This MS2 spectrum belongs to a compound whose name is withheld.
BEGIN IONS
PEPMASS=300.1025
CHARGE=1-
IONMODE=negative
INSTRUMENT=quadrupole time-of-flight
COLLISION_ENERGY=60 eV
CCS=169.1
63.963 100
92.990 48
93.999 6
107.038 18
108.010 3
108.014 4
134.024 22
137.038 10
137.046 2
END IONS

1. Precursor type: [M-H]-
2. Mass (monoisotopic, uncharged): 301.1096
3. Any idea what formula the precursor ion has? C12H18N3O4S-
4. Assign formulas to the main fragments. 137.038 C3H9N2O2S-, 134.024 C7H4NO2-, 108.014 C2H6NO2S-, 107.038 C6H5NO-, 92.990 CH3NO2S-, 63.963 O2S-
5. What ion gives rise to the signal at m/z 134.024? C7H4NO2-
6. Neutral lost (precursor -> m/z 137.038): C9H9NO2
7. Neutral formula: C12H19N3O4S
8. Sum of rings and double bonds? 5
9. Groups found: amide, methoxy, sulfonamide, benzene ring
10. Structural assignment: COc1cccc(NC(=O)CN(C)S(=O)(=O)N(C)C)c1
